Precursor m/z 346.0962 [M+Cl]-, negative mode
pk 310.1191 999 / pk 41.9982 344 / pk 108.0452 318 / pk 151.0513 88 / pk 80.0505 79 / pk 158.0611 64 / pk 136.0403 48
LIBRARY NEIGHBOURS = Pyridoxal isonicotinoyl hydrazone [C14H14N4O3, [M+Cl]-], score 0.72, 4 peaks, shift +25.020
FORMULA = C17H17N3O3
FRAGMENTS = 310.1191 C17H16N3O3-, 108.0452 C6H6NO-, 41.9982 CNO-
SMILES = Cc1cc(C(=O)N2Cc3ccccc3CC2C(N)=O)cc(=O)[nH]1
INSTRUMENT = Orbitrap ID-X, MSn scans merged into one pseudo-MS2
COLLISION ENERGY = NCE 15/20/40/60 merged
